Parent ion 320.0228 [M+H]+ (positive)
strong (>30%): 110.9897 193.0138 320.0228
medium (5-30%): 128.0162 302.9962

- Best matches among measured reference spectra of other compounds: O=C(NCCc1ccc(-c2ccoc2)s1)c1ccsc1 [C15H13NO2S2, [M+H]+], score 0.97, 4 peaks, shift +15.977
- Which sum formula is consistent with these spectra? C15H13NOS3
- Assigned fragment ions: 193.0138 C10H9S2+; 128.0162 C5H6NOS+; 110.9897 C5H3OS+
- Which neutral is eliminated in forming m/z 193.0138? C5H5NOS
- Predicted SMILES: O=C(NCCc1ccc(-c2cccs2)s1)c1cccs1
- Name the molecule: N-(2-{[2,2'-bithiophene]-5-yl}ethyl)thiophene-2-carboxamide
- Instrument: Orbitrap ID-X
- CE: NCE 15
